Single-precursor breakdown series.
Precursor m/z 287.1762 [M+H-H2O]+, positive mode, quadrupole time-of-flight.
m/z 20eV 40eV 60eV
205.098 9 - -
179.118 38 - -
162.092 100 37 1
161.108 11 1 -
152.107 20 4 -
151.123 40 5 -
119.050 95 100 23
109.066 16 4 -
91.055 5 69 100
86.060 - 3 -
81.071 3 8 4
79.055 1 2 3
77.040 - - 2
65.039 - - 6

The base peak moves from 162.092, C10H12NO+, at the lowest energy to 91.055, C7H7+, at the highest.
Which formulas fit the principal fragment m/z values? 179.118 C10H15N2O+; 162.092 C10H12NO+; 161.108 C10H13N2+; 152.107 C9H14NO+; 151.123 C9H15N2+; 119.050 C8H7O+; 109.066 C7H9O+; 91.055 C7H7+
Predicted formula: C17H24N2O3
SMILES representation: Cc1cccc(C(=O)NCCNC(=O)CC2(O)CCCC2)c1
